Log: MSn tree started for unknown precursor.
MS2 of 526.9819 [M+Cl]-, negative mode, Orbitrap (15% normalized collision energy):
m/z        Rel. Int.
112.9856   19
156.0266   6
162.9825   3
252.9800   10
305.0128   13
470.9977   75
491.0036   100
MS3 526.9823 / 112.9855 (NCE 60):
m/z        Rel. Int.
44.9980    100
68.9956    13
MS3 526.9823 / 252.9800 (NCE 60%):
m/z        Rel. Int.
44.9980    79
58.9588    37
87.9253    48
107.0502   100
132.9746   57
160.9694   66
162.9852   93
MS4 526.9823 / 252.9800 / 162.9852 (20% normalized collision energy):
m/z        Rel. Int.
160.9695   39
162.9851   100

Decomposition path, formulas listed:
C17H9Cl2F8N2O4-, minus C15H9Cl2F5N2O2 gives C2F3O2-
Formula: C17H9ClF8N2O4
Smiles: O=C(NC(=O)c1c(F)cccc1F)Nc1ccc(OC(F)(F)C(F)OC(F)(F)F)c(Cl)c1
Name: Novaluron
